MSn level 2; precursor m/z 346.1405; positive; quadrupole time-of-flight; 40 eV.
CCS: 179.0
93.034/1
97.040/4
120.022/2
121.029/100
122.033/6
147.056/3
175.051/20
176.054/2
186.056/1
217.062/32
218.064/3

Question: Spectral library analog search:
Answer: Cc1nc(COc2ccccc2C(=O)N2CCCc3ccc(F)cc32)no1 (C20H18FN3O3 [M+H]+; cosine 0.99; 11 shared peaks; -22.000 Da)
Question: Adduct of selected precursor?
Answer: [M+H]+
Question: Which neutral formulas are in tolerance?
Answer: C13H26F2NO3PS (-2.0 ppm), C17H19N3O5 (+2.2 ppm), C17H19F4NO2 (-5.7 ppm); 65 CHNOPSFCl formulas within 10 ppm
Question: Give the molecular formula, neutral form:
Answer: C17H19N3O5
Question: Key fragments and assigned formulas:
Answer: 217.062 C11H9N2O3+, 175.051 C9H7N2O2+, 121.029 C7H5O2+, 97.040 C4H5N2O+
Question: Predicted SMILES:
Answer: Cc1nc(COc2ccccc2C(=O)N2CCC(C(=O)O)CC2)no1
